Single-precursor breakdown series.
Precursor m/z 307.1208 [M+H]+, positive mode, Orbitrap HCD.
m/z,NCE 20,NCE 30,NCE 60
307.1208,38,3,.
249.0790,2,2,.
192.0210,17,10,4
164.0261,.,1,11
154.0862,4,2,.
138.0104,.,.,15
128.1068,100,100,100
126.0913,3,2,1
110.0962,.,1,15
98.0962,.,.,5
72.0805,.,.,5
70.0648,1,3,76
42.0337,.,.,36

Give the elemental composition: C16H19ClN2O2. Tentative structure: CC1CN(Cc2cc(-c3ccc(Cl)cc3)no2)C(C)CO1.
